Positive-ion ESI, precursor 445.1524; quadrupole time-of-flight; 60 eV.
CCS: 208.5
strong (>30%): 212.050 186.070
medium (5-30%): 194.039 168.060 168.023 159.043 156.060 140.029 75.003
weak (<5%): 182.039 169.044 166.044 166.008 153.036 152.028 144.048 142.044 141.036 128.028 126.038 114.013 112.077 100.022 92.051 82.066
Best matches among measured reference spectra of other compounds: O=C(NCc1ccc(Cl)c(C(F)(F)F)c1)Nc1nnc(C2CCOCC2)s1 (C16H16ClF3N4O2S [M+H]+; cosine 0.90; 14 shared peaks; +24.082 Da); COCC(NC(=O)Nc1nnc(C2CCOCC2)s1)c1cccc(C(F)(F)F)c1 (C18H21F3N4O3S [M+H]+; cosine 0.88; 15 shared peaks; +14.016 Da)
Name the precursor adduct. [M+H]+
Elemental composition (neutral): C19H23F3N4O3S
Major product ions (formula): 159.043 C8H6F3+
Putative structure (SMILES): C(F)(F)(F)c1cccc(C(CCOC)NC(=O)Nc2nnc(C3CCOCC3)s2)c1
